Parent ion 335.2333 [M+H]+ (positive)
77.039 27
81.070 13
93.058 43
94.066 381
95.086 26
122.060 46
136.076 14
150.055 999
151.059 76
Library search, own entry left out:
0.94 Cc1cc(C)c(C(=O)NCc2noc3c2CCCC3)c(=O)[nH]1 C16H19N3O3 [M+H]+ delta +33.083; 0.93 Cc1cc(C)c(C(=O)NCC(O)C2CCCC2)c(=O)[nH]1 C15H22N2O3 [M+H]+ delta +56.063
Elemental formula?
C19H30N2O3
Main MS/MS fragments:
150.055 C8H8NO2+; 122.060 C7H8NO+; 94.066 C6H8N+; 93.058 C6H7N+
What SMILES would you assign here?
Cc1cc(C)c(C(=O)NCC2(O)CCC(C(C)(C)C)CC2)c(=O)[nH]1
Instrument:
Bruker timsTOF Pro 2
CE:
60 eV
Collision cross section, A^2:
186.0
